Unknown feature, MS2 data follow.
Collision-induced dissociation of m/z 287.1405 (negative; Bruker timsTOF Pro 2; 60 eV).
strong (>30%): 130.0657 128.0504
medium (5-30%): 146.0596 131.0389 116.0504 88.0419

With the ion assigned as [M-H]-, the free molecule has mass 287.1405 + 1.0073 = 288.1478.
Formula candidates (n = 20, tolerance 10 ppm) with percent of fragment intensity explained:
C7H22FN6O3P +0.9 ppm, 100%
C16H20N2O3 +1.3 ppm, 100%
C10H21N6O2P +4.9 ppm, 51%
C14H17FN6 -7.3 ppm, 94%
Result: C16H20N2O3 (+1.3 ppm, RDBE 8). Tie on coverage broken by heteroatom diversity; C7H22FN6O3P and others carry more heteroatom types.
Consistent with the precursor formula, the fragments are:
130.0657 C9H8N-, loss of C7H11NO3
128.0504 C9H6N-, loss of C7H13NO3
116.0504 C8H6N-, loss of C8H13NO3
88.0419 C3H6NO2-, loss of C13H13NO
Substructures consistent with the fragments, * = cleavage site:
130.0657 *Cc1c[nH]c2ccccc12
128.0504 *Cc1c[nH]c2ccccc12
116.0504 *c1c[nH]c2ccccc12
88.0419 *NCCC(=O)O*
The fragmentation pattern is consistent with CC(C)OC(=O)CCNC(=O)Cc1c[nH]c2ccccc12, formula C16H20N2O3.
